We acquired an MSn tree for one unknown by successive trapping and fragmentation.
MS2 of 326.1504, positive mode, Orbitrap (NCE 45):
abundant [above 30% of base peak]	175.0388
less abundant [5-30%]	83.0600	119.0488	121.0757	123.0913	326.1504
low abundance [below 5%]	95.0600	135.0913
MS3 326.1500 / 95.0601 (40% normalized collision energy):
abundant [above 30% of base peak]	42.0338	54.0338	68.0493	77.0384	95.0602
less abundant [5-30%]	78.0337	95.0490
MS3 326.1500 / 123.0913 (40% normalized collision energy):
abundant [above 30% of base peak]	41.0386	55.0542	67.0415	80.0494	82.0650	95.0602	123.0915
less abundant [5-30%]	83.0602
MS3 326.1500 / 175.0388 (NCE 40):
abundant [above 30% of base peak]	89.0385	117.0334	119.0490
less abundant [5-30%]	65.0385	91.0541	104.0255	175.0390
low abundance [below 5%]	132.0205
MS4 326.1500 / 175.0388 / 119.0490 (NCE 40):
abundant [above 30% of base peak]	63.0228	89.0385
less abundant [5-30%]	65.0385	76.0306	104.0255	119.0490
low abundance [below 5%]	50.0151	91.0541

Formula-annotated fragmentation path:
C18H20N3O3+, minus C13H13NO3 gives C5H7N2+
C18H20N3O3+, minus C11H9NO3 gives C7H11N2+
C18H20N3O3+, minus C8H13N3 gives C10H7O3+, minus C2O2 gives C8H7O+
Adduct: [M+H]+
Formula: C18H19N3O3
Smiles: COc1cccc2cc(C(=O)N3CC(Cn4ccnc4C)C3)oc12
